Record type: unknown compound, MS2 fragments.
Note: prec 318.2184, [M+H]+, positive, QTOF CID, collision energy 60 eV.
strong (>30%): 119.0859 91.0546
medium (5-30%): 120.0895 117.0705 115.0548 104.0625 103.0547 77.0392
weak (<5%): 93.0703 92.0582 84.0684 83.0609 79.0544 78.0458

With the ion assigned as [M+H]+, the free molecule has mass 318.2184 - 1.0073 = 317.2111.
Against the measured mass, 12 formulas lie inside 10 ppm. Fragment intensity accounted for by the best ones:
C11H27N9S +0.3 ppm, 80%
C18H27N3O2 +2.5 ppm, 99%
C8H25F2N9O2 +3.8 ppm, 50%
C11H24FN9O +7.4 ppm, 80%
C13H25F2N7 -8.9 ppm, 80%
Formula C18H27N3O2 matches the most product ion signal (+2.5 ppm, 7 rings plus double bonds).
Working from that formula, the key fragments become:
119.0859 C9H11+, loss of C9H17N3O2
117.0705 C9H9+, loss of C9H19N3O2
104.0625 C8H8+, loss of C10H20N3O2
103.0547 C8H7+, loss of C10H21N3O2
91.0546 C7H7+, loss of C11H21N3O2; benzyl/tropylium
For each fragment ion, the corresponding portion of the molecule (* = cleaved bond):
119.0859 *Cc1cccc(C)c1C
117.0705 *Cc1cccc(C)c1C
104.0625 *c1cccc(C)c1C
103.0547 *c1cccc(C)c1C
We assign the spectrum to 3-{4-[(2,3-dimethylphenyl)methyl]piperazin-1-yl}oxolane-3-carboxamide, formula C18H27N3O2, SMILES Cc1cccc(CN2CCN(C3(C(N)=O)CCOC3)CC2)c1C.
